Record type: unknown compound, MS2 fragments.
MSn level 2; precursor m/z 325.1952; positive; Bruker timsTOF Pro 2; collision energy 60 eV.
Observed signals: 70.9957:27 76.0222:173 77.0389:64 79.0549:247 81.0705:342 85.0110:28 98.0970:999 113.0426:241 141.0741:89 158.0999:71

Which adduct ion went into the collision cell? [M+H]+. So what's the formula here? C17H28N2O2S. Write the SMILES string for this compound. CC(=O)NC(CC1CCC1)C(=O)N1CCSC2CCCCC21.
